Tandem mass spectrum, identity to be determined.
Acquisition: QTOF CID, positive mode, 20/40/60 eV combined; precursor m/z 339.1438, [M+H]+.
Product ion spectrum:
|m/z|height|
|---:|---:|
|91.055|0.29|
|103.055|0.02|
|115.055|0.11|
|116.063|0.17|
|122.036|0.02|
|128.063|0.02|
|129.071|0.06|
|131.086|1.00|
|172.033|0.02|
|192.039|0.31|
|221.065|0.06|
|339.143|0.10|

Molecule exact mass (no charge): 338.1354
Elemental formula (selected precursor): C16H18F3N4O+
For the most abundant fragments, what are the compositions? 221.065 C7H8F3N4O+; 192.039 C6H5F3N3O+
The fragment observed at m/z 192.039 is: C6H5F3N3O+
The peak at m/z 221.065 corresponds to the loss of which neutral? C9H10
What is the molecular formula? C16H17F3N4O
Ring/double-bond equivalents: 9
Which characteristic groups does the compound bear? urea, benzene ring, pyrazole, trifluoromethyl
Report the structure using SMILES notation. c1c(NC(=O)NCc2ccc(C3CC3)cc2)cnn1CC(F)(F)F
